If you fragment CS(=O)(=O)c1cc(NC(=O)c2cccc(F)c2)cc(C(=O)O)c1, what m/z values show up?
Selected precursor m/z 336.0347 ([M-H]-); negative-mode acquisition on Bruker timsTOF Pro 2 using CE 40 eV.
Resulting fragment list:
x 213.059 | relInt 999 | annotation C13H8FNO-
x 212.052 | relInt 231 | annotation C13H7FNO-
x 90.035 | relInt 128 | annotation C6H4N-
x 78.987 | relInt 87 | annotation CH3O2S-
x 95.031 | relInt 49 | annotation C6H4F-
x 292.047 | relInt 45 | annotation C14H11FNO3S-
x 117.022 | relInt 39 | annotation C7H3NO-
x 132.045 | relInt 37
CCS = 176.9
